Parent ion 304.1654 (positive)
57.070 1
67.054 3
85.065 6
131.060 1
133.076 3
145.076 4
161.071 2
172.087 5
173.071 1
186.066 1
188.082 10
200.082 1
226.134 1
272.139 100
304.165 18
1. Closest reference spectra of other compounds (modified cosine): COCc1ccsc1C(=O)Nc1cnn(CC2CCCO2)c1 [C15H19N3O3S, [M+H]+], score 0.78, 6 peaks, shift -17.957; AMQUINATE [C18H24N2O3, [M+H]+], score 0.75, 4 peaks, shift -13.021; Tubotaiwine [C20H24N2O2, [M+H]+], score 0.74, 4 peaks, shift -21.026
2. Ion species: [M+H]+
3. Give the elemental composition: C16H21N3O3
4. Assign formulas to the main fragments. 272.139 C15H18N3O2+; 188.082 C10H10N3O+; 85.065 C5H9O+
5. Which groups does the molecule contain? amide; methoxy; benzene ring; imidazole
6. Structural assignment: COCc1nc2ccccc2n1CC(=O)NCC1CCCO1
7. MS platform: Orbitrap ID-X
8. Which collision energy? 30% (normalized)
